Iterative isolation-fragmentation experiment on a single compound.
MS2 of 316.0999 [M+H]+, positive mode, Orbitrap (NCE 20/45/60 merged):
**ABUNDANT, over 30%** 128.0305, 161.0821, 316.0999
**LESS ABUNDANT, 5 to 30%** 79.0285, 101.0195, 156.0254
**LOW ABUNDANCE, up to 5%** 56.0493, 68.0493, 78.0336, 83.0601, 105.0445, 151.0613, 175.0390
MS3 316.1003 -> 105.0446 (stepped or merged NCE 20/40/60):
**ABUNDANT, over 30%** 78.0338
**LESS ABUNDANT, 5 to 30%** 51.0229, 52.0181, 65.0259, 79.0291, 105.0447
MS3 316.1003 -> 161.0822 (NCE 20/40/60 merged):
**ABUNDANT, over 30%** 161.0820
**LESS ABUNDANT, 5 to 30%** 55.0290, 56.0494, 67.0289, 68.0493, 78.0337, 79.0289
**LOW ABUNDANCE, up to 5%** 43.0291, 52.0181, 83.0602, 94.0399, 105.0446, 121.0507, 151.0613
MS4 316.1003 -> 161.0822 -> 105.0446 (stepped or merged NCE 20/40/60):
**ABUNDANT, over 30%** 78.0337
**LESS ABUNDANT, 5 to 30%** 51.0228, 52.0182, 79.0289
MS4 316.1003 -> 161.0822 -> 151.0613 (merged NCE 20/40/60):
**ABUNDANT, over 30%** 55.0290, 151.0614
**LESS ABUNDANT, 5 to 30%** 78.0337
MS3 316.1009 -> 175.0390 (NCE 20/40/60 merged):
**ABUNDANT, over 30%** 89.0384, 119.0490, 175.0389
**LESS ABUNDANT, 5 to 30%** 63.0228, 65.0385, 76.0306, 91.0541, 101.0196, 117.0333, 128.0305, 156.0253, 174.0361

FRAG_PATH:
C15H12F2N5O+ -(C7H3F2NO)-> C8H9N4+ -(C2H4N2)-> C6H5N2+
- Neutral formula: C15H11F2N5O
- Which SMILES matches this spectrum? c1cc2nnc(C3CC3)n2nc1C(=O)Nc1ccc(F)c(F)c1
